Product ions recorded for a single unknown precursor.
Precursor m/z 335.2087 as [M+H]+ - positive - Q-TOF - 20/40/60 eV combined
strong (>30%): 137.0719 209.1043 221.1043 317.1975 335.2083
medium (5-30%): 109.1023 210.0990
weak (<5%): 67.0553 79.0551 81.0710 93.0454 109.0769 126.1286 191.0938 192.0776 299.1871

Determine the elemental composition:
C17H26N4O3
Record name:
rac-N-{2-[(1R,2R)-2-hydroxycyclohexyl]ethyl}-6-(morpholin-4-yl)pyrimidine-4-carboxamide
Translate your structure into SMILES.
O=C(NCCC1CCCCC1O)c1cc(N2CCOCC2)ncn1
